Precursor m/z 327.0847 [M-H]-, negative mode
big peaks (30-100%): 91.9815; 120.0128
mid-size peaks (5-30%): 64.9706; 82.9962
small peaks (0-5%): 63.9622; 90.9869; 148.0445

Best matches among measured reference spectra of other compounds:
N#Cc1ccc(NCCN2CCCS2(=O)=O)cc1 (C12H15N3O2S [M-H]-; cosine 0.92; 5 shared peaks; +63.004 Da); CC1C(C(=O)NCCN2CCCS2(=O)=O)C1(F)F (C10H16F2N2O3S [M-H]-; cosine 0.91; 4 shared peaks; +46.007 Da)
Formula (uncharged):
C14H20N2O3S2
Compound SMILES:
O=C(CCN1CCCS1(=O)=O)NC(c1cccs1)C1CC1
MS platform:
Bruker timsTOF Pro 2
CE:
40 eV
CCS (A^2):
171.7
